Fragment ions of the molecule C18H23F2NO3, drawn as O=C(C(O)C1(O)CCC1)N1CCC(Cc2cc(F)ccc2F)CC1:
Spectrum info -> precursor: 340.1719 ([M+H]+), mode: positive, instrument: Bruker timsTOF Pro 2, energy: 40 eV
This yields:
(304.152,12), (276.156,26), (262.141,10), (238.105,15), (212.125,36), (210.110,10), (181.083,7), (167.068,7), (153.052,55), (141.051,16), (127.036,100), (83.050,7)
Ion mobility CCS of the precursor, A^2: 182.9
